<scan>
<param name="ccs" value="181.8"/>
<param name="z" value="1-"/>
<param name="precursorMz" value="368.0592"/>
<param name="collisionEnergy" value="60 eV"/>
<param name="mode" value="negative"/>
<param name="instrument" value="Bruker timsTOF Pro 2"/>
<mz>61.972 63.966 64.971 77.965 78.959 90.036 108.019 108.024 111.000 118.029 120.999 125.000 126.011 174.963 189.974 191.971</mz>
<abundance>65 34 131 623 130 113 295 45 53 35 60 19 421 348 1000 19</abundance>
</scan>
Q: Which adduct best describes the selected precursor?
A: [M-H]-
Q: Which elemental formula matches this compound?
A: C14H16ClN5O3S
Q: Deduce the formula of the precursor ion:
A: C14H15ClN5O3S-
Q: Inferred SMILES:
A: O=C(Nc1cn[nH]c1)N1CCN(S(=O)(=O)c2ccccc2Cl)CC1
